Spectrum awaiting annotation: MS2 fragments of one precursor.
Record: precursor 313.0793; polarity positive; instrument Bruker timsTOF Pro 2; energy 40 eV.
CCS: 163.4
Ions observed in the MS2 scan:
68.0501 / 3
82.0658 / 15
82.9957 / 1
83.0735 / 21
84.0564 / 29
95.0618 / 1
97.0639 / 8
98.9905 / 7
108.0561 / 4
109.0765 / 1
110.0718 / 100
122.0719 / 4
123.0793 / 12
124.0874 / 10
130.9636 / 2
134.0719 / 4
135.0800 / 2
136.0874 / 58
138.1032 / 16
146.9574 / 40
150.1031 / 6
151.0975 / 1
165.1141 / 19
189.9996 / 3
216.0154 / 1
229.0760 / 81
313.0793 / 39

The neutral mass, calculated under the [M+H]+ assumption, is 313.0793 - 1.0073 = 312.0720 Da.
There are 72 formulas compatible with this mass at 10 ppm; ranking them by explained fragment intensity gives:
C9H17N2O8P -0.7 ppm, 100%
C12H16N4O2S2 +1.8 ppm, 100%
C9H17FN4O3S2 -1.9 ppm, 100%
C10H21N2O3PS2 -3.5 ppm, 100%
C11H21ClN2O2S2 -4.1 ppm, 99%
Fragment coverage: C12H16N4O2S2 equals C9H17N2O8P. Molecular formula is C12H16N4O2S2 (+1.8 ppm, RDBE 7).
Diagnostic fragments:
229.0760 C8H13N4O2S+, loss of C4H4S
165.1141 C8H13N4+, loss of C4H4O2S2
146.9574 C4H3O2S2+, loss of C8H14N4
138.1032 C7H12N3+, loss of C5H5NO2S2
136.0874 C7H10N3+, loss of C5H7NO2S2
110.0718 C5H8N3+, loss of C7H9NO2S2
84.0564 C3H6N3+, loss of C9H11NO2S2
83.0735 C5H9N+, loss of C7H8N3O2S2
82.0658 C5H8N+, loss of C7H9N3O2S2
Record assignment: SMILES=Cn1cnnc1C1CCCN(S(=O)(=O)c2cccs2)C1; formula=C12H16N4O2S2
